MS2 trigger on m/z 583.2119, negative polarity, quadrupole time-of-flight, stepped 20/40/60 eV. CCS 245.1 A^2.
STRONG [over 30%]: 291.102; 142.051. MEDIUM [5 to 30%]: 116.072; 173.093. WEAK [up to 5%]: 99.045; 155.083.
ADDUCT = [2M-H]-
FORMULA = C11H20N2O5S
SMILES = C1CC(N(C)C(=O)NC(C(=O)O)C(C)C)CS1(=O)=O
